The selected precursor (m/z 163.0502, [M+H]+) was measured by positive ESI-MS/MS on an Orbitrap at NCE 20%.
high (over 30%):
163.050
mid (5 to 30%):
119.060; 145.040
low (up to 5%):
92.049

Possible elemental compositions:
C8H6N2O2 (0.0 ppm)
Q: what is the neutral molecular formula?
C8H6N2O2
Annotated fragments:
145.040 C8H5N2O+, 119.060 C7H7N2+
Compound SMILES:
O=C(O)c1cccc2[nH]ncc12
Name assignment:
1H-Indazole-4-carboxylic Acid
